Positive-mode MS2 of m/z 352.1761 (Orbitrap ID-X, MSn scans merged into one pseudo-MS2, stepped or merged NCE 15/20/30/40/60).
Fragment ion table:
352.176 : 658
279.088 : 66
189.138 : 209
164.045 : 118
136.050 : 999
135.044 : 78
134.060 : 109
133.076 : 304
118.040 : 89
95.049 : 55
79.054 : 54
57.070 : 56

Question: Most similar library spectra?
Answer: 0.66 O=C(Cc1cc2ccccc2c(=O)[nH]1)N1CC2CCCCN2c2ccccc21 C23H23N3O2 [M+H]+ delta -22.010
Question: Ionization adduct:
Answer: [M+H]+
Question: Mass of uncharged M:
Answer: 351.1695
Question: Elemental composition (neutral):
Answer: C19H21N5O2
Question: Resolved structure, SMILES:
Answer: Cc1cc(C(=O)NCC(C)C)ccc1NC(=O)c1ccc2[nH]ncc2n1
